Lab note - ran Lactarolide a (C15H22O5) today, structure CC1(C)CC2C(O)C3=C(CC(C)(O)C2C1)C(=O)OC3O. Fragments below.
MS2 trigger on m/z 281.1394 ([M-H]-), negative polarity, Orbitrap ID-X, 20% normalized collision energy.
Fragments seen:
mz,intensity
113.0241,100
263.1275,55
219.1381,48
281.1380,34
69.0343,18
237.1487,14
201.1278,3
